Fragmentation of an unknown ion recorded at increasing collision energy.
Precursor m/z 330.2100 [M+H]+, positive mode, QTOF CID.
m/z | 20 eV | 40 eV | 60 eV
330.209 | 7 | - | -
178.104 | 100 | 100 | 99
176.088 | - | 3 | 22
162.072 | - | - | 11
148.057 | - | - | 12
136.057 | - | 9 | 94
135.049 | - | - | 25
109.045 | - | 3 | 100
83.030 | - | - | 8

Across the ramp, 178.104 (C11H13FN+) is the base peak at the low end and 109.045 (C7H6F+) at the high end.
Which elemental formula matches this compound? C18H24FN5
Give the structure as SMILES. Fc1cccc(N2CCCC2)c1CN1CCCC(c2nnc[nH]2)C1
